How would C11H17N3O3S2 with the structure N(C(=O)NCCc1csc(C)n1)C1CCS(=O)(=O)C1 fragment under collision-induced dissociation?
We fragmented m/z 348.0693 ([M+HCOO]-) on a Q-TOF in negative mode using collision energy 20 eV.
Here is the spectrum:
117.002 0.41
184.056 1.00
302.064 0.73
348.070 0.08
